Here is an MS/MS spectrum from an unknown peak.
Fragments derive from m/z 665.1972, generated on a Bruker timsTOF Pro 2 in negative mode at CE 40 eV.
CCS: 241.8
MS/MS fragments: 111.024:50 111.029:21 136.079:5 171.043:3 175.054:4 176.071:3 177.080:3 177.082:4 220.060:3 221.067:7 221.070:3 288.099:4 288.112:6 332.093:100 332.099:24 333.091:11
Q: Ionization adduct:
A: [2M-H]-
Q: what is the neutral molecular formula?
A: C17H16FNO5
Q: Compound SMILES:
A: O=C(O)C1CCCN1C(=O)c1ccc(COc2ccc(F)cc2)o1
